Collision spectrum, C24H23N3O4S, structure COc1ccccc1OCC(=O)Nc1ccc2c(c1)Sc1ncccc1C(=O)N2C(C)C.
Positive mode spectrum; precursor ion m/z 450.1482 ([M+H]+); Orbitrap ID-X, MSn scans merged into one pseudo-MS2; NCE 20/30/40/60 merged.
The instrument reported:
mz	Relative intensity	Annotation
450.1473	1000	C24H24N3O4S+
256.0538	695	C13H10N3OS+
122.0359	504
252.0767	424
298.1009	310	C16H16N3OS+
223.0740	247
243.0461	233
242.0382	197	C12H8N3OS+
224.0817	172
137.0595	146	C8H9O2+
211.0740	143
284.0490	129	C14H10N3O2S+
417.1681	103	C24H23N3O4+
125.0594	97	C7H9O2+
285.0935	93
194.0711	87
